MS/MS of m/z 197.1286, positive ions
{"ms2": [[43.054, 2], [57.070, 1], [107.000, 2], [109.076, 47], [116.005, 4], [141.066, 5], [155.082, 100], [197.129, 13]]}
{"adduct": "[M+H]+", "candidate_formulas": "C10H16N2O2 (+0.7 ppm)", "formula": "C10H16N2O2", "fragments": "155.082 C7H11N2O2+, 141.066 C6H9N2O2+, 109.076 C6H9N2+", "smiles": "Cc1nn(C(C)C)c(C)c1CC(=O)O", "instrument": "Orbitrap ID-X", "collision_energy": "30% (normalized)"}
